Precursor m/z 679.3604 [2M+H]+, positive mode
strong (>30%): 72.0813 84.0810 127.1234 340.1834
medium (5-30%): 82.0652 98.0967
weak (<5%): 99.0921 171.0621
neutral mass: 339.1758
formula: C17H23F2N3O2
fragments: 340.1834 C17H24F2N3O2+, 127.1234 C7H15N2+, 99.0921 C5H11N2+, 98.0967 C6H12N+, 84.0810 C5H10N+, 82.0652 C5H8N+, 72.0813 C4H10N+
groups: tertiary amine, urea, benzene ring, piperidine
smiles: Cc1ccc(OC(F)F)c(CNC(=O)N2CCN3CCC2CC3)c1
instrument: Bruker timsTOF Pro 2
collision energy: 60 eV
ccs: 258.9
